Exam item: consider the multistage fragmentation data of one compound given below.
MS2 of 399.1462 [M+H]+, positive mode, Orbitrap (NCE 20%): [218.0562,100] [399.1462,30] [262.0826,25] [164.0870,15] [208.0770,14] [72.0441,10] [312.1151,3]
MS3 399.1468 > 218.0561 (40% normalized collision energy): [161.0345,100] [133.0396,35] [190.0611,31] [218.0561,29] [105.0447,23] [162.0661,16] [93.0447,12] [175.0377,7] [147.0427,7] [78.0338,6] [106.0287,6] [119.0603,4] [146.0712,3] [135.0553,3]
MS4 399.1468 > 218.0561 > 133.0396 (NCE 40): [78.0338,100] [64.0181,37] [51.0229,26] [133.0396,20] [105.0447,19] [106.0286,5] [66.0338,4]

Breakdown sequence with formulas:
C20H20FN4O4+ -(C10H12FNO)-> C10H8N3O3+
1. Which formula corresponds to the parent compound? C20H19FN4O4
2. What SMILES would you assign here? Cn1c(=O)c2cc(C(=O)N3CCOC(c4ccccc4F)C3)cnc2n(C)c1=O
